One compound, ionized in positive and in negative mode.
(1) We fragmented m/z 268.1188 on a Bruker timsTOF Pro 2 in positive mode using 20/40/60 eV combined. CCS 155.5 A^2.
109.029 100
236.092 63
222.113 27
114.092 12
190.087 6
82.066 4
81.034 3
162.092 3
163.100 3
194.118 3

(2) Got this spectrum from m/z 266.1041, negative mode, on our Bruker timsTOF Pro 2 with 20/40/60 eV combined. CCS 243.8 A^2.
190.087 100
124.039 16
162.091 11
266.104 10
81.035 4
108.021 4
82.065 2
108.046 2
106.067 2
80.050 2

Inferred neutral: 267.1115 from 268.1188 as [M+H]+; 267.1114 from 266.1041 as [M-H]-
Which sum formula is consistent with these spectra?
C13H17NO5
For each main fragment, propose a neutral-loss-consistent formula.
from the [M+H]+ precursor, 236.092 C12H14NO4+, 222.113 C12H16NO3+, 190.087 C11H12NO2+, 114.092 C6H12NO+, 109.029 C6H5O2+
SMILES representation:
O(C)CC1(C(=O)O)CCCN1C(=O)c1occc1C
